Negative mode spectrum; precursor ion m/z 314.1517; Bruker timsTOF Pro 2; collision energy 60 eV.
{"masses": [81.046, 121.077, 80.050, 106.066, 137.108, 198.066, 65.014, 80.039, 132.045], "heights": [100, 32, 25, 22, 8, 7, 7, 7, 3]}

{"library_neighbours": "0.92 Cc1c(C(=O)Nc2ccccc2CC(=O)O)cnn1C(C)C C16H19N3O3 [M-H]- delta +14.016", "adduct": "[M-H]-", "formula": "C17H21N3O3", "rdbe": "9", "name": "2-[2-(1-tert-butyl-5-methyl-1H-pyrazole-4-amido)phenyl]acetic acid", "smiles": "Cc1c(C(=O)Nc2ccccc2CC(=O)O)cnn1C(C)(C)C"}
